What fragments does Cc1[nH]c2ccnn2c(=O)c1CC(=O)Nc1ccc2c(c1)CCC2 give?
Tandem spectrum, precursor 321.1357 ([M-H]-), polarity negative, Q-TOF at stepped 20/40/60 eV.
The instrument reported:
# m/z (Th)	Relative %	Ion
82.0406	2
106.0663	3	C7H8N-
108.0204	5
130.0659	5	C9H8N-
131.0378	2
132.0818	10	C9H10N-
160.0518	32	C8H6N3O-
162.0673	14	C8H8N3O-
188.0467	43	C9H6N3O2-
321.1359	100	C18H17N4O2-
Collision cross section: 183.1
